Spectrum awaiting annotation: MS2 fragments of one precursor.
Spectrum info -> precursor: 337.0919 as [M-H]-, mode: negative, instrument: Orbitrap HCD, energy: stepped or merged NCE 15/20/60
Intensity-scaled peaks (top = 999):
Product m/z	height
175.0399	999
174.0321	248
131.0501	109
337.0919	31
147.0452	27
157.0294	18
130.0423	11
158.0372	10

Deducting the [M-H]- adduct from the precursor gives 337.0919 + 1.0073 = 338.0992 Da.
5 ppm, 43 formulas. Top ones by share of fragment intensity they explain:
C17H19FO4S +1.1 ppm, 100%
C10H11FN10O3 -2.3 ppm, 100%
C16H18O8 -2.9 ppm, 100%
C20H18O3S +4.5 ppm, 100%
Parsimony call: C16H18O8 (-2.9 ppm, RDBE 8) beats C20H18O3S, which covers the fragments equally but needs more heteroatom kinds.
Which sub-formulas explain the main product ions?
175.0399 C10H7O3-, loss of an anhydrohexose (C6H10O5)
174.0321 C10H6O3-, loss of C6H11O5
131.0501 C9H7O-, loss of C7H10O7
Which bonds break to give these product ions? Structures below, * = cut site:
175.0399 *Oc1ccc(O)c2cccc(O)c12
174.0321 *Oc1ccc(O)c2cccc(O)c12
Record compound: alpha-Hydrojuglone 4-glucoside [C16H18O8] OCC1OC(Oc2ccc(O)c3cccc(O)c23)C(O)C(O)C1O
Alternative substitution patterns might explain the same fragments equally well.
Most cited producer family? Juglandaceae
